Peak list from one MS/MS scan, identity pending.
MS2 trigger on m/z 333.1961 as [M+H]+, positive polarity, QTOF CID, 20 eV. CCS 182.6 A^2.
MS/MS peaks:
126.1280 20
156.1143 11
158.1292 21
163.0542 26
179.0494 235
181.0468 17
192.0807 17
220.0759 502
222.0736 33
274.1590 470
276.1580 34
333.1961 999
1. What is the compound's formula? C14H28N4O3S
2. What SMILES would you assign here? CN(C1CCCCC1)S(=O)(=O)N1CCN(CCC(N)=O)CC1
